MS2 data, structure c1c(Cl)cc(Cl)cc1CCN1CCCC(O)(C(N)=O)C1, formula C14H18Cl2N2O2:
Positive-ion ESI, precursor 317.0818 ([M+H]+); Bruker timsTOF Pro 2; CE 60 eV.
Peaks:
75.0235; 5
96.0812; 14
101.0392; 69
102.0469; 86
112.0762; 15
129.0455; 5
137.0160; 100
172.9928; 55
Ion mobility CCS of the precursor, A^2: 169.2
